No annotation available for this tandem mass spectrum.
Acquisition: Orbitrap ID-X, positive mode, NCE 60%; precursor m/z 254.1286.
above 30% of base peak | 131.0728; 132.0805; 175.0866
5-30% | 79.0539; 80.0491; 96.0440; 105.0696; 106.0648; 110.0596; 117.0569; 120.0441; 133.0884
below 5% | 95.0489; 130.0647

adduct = [M+H]+
formula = C15H15N3O
smiles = C(=O)(NCc1ccc(C2CC2)nc1)c1ccccn1
